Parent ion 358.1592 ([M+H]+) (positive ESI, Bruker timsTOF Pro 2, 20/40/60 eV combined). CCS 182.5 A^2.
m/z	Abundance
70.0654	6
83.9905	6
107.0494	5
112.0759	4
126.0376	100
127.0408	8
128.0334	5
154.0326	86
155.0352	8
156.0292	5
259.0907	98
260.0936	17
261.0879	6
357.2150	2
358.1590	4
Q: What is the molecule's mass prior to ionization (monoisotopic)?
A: 357.1511
Q: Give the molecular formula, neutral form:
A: C19H23N3O2S
Q: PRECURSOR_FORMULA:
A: C19H24N3O2S+
Q: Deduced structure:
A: CCCc1ncc(C(=O)Nc2ccc(CN(C(C)=O)C3CC3)cc2)s1
